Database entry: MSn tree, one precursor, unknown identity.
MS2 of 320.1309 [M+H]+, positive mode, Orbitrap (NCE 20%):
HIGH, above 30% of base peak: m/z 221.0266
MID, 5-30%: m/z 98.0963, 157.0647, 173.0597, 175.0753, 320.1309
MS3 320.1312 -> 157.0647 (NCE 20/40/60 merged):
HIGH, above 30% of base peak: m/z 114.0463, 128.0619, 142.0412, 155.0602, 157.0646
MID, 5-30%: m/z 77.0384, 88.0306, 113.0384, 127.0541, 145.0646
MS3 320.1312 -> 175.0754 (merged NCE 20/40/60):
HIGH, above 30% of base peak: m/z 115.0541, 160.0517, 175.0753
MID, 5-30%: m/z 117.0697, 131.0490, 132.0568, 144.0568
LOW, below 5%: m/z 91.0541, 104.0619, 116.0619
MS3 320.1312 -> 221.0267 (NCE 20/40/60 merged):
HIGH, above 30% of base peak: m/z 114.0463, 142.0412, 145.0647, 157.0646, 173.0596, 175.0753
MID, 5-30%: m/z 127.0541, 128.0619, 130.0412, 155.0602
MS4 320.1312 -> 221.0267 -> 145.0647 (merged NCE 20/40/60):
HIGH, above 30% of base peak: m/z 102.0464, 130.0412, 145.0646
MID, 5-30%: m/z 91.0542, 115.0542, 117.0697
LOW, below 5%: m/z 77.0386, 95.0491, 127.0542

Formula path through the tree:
C17H22NO3S+ -(C6H13NO2S)-> C11H9O+
C17H22NO3S+ -(C6H13N)-> C11H9O3S+ -(CO2S)-> C10H9O+
1. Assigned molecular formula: C17H21NO3S
2. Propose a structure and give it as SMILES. COc1ccc(S(=O)(=O)N2CCCC(C)C2)c2ccccc12
